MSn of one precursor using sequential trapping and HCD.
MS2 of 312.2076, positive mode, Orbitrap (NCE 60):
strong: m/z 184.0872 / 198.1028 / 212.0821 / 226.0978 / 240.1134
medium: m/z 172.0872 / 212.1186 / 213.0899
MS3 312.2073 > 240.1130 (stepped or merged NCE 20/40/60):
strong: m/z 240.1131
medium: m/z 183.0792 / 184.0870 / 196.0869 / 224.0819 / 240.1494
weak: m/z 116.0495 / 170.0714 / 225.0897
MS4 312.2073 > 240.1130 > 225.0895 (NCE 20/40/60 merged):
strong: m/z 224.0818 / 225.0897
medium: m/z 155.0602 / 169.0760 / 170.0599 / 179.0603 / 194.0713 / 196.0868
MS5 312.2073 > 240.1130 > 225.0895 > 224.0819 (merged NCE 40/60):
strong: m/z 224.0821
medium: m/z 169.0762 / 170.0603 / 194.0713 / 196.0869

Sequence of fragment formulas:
C19H26N3O+ -(C5H12)-> C14H14N3O+ -(CH3)-> C13H11N3O+ -(H)-> C13H10N3O+
ADDUCT	[M+H]+
FORMULA	C19H25N3O
SMILES	CCCCCc1nc(N)c(C#N)c(-c2ccco2)c1CCCC
